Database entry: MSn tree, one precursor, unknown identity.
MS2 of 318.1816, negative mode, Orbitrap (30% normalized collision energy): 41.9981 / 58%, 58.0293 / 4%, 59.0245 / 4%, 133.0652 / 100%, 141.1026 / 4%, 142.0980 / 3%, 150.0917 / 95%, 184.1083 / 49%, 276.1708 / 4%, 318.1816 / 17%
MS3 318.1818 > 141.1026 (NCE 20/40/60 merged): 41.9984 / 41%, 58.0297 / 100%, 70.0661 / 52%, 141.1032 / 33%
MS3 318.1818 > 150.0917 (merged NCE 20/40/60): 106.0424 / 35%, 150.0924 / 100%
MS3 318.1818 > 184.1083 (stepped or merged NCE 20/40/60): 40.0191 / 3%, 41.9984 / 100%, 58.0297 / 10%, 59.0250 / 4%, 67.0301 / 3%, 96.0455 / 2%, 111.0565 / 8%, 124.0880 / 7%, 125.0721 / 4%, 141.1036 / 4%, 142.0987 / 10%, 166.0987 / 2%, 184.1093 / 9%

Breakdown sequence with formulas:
C17H24N3O3- -(C10H11NO2)-> C7H13N2O-
C17H24N3O3- -(C8H12N2O2)-> C9H12NO-
C17H24N3O3- -(C9H10O)-> C8H14N3O2-
{"adduct": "[M-H]-", "formula": "C17H25N3O3", "smiles": "CC(=O)N1CCC(NC(=O)NC(C)Cc2ccc(O)cc2)CC1"}
